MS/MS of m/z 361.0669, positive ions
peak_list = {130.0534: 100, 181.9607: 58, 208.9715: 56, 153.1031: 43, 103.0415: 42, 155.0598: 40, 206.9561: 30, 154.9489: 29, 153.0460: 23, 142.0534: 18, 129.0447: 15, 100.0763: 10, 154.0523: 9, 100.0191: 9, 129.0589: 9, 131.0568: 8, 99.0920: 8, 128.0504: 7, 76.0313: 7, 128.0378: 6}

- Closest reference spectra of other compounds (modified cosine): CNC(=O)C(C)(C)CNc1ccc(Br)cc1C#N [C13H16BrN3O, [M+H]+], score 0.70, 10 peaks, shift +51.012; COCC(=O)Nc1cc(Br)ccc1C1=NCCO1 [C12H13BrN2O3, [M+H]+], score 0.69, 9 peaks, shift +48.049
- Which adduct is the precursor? [M+H]+
- Which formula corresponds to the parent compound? C16H17BrN4O
- Elemental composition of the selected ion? C16H18BrN4O+
- Main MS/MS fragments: 208.9715 C8H6BrN2+; 181.9607 C7H5BrN+; 130.0534 C8H6N2+
- Structure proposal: CC(C)(C)c1noc(C2CN(c3ccc(Br)cc3C#N)C2)n1
- MS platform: Bruker timsTOF Pro 2
- Energy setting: 60 eV
- CCS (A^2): 174.4
